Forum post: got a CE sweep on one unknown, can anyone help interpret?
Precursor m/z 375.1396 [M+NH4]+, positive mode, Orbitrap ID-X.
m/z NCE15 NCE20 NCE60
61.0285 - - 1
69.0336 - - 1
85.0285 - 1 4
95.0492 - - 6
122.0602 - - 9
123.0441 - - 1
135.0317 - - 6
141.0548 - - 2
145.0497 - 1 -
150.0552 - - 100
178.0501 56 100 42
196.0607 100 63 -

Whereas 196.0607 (C9H10NO4+) is the most intense fragment under gentle conditions, 150.0552 (C8H8NO2+) prevails under harsh ones.
Q: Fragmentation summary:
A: 196.0607 C9H10NO4+, 178.0501 C9H8NO3+, 150.0552 C8H8NO2+
Q: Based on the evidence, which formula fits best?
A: C15H19NO9
Q: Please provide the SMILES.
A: COc1ccc2c(c1)OC(OC1OC(CO)C(O)C(O)C1O)C(=O)N2
Q: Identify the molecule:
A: (2S,3R,4S,5S,6R)-2-[[(2R)-3-hydroxy-7-methoxy-2H-1,4-benzoxazin-2-yl]oxy]-6-(hydroxymethyl)oxane-3,4,5-triol
